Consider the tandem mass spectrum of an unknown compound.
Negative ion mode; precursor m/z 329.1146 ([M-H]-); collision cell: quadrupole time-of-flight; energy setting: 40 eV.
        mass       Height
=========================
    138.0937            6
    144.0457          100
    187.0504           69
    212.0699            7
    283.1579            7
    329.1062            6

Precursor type [M-H]-; M(neutral) = 329.1146 + 1.0073 = 330.1219 Da.
64 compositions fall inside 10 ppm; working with C17H18N2O5 (+0.9 ppm; RDBE 10).
Interpretation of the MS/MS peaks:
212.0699 C13H10NO2-, loss of C4H7NO3
187.0504 C10H7N2O2-, loss of C7H10O3
144.0457 C9H6NO-, loss of C8H11NO4
Putative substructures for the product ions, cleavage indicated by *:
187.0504 *NC(=O)c1coc(-c2ccccc2)n1
144.0457 *c1coc(-c2ccccc2)n1
Candidate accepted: O=C(O)CC1(NC(=O)c2coc(-c3ccccc3)n2)CCOCC1, C17H18N2O5.
